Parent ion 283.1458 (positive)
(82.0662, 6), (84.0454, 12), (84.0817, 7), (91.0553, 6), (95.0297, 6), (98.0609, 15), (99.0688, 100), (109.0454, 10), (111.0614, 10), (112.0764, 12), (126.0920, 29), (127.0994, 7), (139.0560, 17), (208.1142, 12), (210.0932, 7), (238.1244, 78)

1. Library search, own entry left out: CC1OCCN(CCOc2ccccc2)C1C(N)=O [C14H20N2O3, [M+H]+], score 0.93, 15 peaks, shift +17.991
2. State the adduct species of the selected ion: [M+H]+
3. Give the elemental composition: C14H19FN2O3
4. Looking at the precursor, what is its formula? C14H20FN2O3+
5. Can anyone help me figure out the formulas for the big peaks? 238.1244 C13H17FNO2+, 126.0920 C7H12NO+, 99.0688 C5H9NO+
6. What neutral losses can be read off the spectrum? CH3NO (formamide (or NH3 + CO)) to 238.1244
7. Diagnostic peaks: 109.0454 = fluorobenzyl
8. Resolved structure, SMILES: CC1OCCN(CCOc2ccc(F)cc2)C1C(N)=O
9. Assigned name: (2R,3S)-4-[2-(4-fluorophenoxy)ethyl]-2-methylmorpholine-3-carboxamide
10. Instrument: Bruker timsTOF Pro 2
11. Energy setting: 40 eV
12. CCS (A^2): 164.6
